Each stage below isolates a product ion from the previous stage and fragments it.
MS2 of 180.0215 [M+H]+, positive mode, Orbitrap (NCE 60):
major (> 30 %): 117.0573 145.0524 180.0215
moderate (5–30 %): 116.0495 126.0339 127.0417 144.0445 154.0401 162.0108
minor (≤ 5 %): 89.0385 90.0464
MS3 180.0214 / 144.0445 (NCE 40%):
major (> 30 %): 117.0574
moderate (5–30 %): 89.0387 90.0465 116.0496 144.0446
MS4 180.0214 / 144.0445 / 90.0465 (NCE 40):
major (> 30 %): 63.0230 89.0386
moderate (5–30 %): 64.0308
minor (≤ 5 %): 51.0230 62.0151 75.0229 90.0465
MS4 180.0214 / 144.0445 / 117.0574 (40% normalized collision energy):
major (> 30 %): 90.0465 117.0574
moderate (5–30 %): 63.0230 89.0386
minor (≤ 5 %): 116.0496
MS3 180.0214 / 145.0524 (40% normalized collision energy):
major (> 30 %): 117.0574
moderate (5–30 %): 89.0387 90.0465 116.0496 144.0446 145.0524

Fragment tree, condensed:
C9H7ClNO+, minus ClH gives C9H6NO+
C9H7ClNO+, minus Cl gives C9H7NO+
- what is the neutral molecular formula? C9H6ClNO
- What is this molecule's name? 5-CHLORO-8-HYDROXYQUINOLINE
- Annotated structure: Oc1ccc(Cl)c2cccnc12
